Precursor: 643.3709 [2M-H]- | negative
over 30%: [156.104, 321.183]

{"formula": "C17H26N2O4", "fragments": "321.183 C17H25N2O4-; 156.104 C8H14NO2-", "smiles": "Cc1noc(C)c1C(C)CC(=O)N1CCCCC1CCC(=O)O", "instrument": "Bruker timsTOF Pro 2", "collision_energy": "20/40/60 eV combined", "ccs": "252.3"}
